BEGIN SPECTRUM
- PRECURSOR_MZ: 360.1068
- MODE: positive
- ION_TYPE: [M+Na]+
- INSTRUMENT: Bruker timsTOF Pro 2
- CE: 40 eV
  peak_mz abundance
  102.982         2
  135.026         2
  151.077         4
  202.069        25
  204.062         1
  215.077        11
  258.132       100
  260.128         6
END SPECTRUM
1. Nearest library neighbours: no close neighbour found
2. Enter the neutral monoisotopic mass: 337.1170
3. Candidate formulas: C10H20F4N3O3P (-0.8 ppm), C17H23NO2S2 (+1.7 ppm), C10H21F2NO9 (-2.5 ppm), C13H19F3N3O2P (+2.6 ppm); 58 CHNOPSFCl formulas within 10 ppm
4. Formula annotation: C17H23NO2S2
5. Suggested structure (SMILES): CC(C)Cc1ccc(-c2csc(C(C)(C)S(C)(=O)=O)n2)cc1
